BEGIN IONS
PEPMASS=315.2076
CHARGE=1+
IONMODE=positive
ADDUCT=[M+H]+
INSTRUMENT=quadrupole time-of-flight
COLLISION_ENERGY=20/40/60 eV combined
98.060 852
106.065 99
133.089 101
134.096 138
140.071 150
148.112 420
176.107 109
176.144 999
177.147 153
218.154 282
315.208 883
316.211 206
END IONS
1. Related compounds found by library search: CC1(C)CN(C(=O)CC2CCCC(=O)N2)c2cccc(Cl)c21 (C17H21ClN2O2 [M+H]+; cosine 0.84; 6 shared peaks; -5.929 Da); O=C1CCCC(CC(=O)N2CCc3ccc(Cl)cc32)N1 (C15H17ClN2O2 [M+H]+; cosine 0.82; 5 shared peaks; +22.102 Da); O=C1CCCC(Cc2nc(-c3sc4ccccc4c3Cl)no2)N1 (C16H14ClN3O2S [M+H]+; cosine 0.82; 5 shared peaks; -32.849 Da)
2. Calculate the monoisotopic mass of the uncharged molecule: 314.1994
3. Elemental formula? C19H26N2O2
4. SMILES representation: CC(C)c1ccc2c(c1)CCCN2C(=O)CC1CCCC(=O)N1
